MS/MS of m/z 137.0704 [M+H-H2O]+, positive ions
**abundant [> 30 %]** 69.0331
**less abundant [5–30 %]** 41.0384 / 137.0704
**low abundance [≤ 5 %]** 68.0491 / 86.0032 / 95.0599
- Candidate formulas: C7H10N2O2 (-3.5 ppm)
- What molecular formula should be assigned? C7H10N2O2
- Fragmentation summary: 95.0599 C5H7N2+; 69.0331 C4H5O+; 41.0384 C3H5+
- Predicted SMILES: C(=O)(O)CC(C)n1cccn1
- Identify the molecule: 3-(1H-Pyrazol-1-yl)butanoic acid
- Instrument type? Orbitrap ID-X
- CE: stepped or merged NCE 20/30/60
